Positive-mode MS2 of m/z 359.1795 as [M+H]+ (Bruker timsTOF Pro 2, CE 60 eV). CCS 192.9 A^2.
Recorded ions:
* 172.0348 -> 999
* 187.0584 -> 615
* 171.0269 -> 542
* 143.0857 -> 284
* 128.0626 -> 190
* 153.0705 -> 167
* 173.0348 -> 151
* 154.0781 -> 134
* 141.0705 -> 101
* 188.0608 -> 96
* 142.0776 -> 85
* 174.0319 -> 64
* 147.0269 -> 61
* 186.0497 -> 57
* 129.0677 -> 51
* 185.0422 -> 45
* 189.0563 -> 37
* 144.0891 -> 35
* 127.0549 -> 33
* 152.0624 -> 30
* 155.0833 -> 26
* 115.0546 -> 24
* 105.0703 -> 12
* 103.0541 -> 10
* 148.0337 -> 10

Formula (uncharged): C20H26N2O2S
Give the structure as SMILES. c1(C(NC(=O)CN2CCOCC2(C)C)c2ccc(C)cc2)cccs1
